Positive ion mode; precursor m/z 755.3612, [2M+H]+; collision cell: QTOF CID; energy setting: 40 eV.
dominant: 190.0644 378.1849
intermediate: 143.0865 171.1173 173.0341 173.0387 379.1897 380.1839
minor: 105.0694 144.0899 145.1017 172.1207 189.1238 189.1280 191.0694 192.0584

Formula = C19H27N3O3S
Fragments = 378.1849 C19H28N3O3S+, 190.0644 C6H12N3O2S+, 171.1173 C13H15+, 145.1017 C11H13+, 143.0865 C11H11+
Smiles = Cc1ccccc1C1(CNS(=O)(=O)c2c(C)nn(C)c2C)CCOCC1
